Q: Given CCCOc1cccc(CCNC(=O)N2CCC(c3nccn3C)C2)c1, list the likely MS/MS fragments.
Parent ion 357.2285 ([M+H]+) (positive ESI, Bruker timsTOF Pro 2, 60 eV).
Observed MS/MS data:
178.0977; 34 (C9H12N3O+) | 152.1188; 8 (C8H14N3+) | 135.0920; 100 (C8H11N2+) | 133.0764; 90 (C8H9N2+) | 123.0921; 77 (C7H11N2+) | 122.0842; 30 (C7H10N2+) | 121.0744; 38 | 120.0686; 57 (C7H8N2+) | 119.0607; 25 (C7H7N2+) | 118.0529; 5 (C7H6N2+) | 109.0763; 10 (C6H9N2+) | 107.0608; 32 (C6H7N2+) | 103.0548; 3 (C8H7+) | 96.0685; 30 (C5H8N2+) | 95.0610; 45 (C5H7N2+) | 94.0653; 5 (C6H8N+) | 91.0550; 4 (C7H7+) | 83.0610; 19 (C4H7N2+) | 81.0454; 9 (C4H5N2+) | 77.0390; 5 (C6H5+)
